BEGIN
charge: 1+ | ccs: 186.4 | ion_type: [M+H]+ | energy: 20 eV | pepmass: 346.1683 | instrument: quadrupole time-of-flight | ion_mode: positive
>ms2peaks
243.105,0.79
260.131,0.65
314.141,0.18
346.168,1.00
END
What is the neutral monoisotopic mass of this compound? 345.1601. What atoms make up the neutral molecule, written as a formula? C17H20FN5O2. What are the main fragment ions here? 314.141 C16H17FN5O+, 260.131 C13H15FN5+, 243.105 C13H12FN4+. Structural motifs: amide, methoxy, nitrile, benzene ring, pyrazole, aryl fluoride. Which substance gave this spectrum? N-{3-[5-amino-4-cyano-1-(4-fluorophenyl)-1H-pyrazol-3-yl]propyl}-3-methoxypropanamide. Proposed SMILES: c1(CCCNC(=O)CCOC)nn(-c2ccc(F)cc2)c(N)c1C#N.
